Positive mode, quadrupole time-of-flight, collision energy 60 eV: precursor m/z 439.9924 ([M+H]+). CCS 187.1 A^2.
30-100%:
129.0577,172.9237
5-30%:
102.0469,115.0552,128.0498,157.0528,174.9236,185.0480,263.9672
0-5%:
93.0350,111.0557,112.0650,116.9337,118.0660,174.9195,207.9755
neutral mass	438.9838
precursor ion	C16H15BrN3O5S+
fragments	172.9237 C5H2BrO2+, 112.0650 C5H8N2O+
formula	C16H14BrN3O5S
rdbe	11
groups	amide, aniline nitrogen, sulfonamide, benzene ring, furan, aryl bromide
smiles	Cc1noc(NS(=O)(=O)c2ccc(NC(=O)c3ccc(Br)o3)cc2)c1C
